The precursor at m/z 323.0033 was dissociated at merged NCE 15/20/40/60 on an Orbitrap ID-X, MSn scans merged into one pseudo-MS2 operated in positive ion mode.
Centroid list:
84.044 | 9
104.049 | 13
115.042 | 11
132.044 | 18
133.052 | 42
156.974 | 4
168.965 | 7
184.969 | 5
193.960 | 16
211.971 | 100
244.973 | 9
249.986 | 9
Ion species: [M+H]+. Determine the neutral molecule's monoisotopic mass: 321.9953. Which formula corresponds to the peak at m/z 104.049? C7H6N+. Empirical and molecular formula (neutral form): C13H11BrN2O3. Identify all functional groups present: lactam; imide; benzene ring; aryl bromide. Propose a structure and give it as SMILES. O=C1CCC(N2Cc3c(Br)cccc3C2=O)C(=O)N1. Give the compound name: 3-(4-Bromo-1-oxoisoindolin-2-yl)piperidine-2,6-dione.
